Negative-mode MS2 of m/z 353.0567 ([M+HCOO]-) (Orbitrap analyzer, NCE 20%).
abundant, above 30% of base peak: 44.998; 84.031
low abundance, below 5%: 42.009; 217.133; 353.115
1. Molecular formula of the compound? C12H10ClFN6O
2. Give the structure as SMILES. Nc1nnnn1NCc1ccc(-c2ccc(F)c(Cl)c2)o1
